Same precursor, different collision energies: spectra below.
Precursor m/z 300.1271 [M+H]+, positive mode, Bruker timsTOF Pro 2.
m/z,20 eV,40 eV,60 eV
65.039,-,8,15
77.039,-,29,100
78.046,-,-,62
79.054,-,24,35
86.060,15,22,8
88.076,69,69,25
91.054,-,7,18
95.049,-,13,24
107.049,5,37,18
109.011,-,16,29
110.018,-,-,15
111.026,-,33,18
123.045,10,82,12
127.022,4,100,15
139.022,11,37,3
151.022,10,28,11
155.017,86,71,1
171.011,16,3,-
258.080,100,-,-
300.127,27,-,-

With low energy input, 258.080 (C11H16NO4S+) is the prominent product ion; with high energy input, 77.039 (C6H5+) is.
- Main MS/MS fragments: 258.080 C11H16NO4S+; 171.011 C7H7O3S+; 155.017 C7H7O2S+; 151.022 C8H7OS+; 139.022 C7H7OS+; 127.022 C6H7OS+; 111.026 C6H7S+; 110.018 C6H6S+
- What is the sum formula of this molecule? C14H21NO4S
- Structural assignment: CCCOc1ccc(C)cc1S(=O)(=O)N1CCOCC1
